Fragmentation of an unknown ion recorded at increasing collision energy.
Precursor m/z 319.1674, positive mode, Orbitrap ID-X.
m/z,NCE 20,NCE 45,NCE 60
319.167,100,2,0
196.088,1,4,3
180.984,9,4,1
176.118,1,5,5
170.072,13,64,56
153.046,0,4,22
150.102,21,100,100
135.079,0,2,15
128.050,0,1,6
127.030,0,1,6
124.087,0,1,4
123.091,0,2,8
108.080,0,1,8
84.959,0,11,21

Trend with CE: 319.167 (C15H20FN6O+) dominant early, 150.102 (C8H12N3+) dominant late.
Question: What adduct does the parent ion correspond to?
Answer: [M+H]+
Question: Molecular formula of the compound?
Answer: C15H19FN6O
Question: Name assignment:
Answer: 2-[4-(5-ethylpyrimidin-2-yl)piperazin-1-yl]-5-fluoro-6-methyl-3,4-dihydropyrimidin-4-one
Question: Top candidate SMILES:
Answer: CCc1cnc(N2CCN(c3nc(C)c(F)c(=O)[nH]3)CC2)nc1
